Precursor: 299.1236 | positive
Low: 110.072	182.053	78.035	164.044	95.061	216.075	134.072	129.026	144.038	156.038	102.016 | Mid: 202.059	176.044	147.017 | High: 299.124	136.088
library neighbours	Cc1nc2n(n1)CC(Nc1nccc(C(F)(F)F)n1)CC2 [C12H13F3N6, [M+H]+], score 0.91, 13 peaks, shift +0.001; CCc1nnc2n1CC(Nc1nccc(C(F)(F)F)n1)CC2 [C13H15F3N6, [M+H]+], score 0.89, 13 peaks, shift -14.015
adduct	[M+H]+
neutral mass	298.1154
candidate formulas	C11H20F2N2O3S (+0.2 ppm), C13H18N2O6 (-0.5 ppm), C12H13F3N6 (+3.2 ppm), C16H20ClFO2 (+9.2 ppm), C19H19FS (-9.5 ppm); 39 CHNOPSFCl formulas within 10 ppm
formula	C12H13F3N6
fragments	202.059 C8H7F3N3+; 176.044 C6H5F3N3+; 136.088 C7H10N3+
groups	pyrimidine, trifluoromethyl
smiles	Cc1nnc2n1CC(Nc1nccc(C(F)(F)F)n1)CC2
instrument	Bruker timsTOF Pro 2
collision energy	20/40/60 eV combined
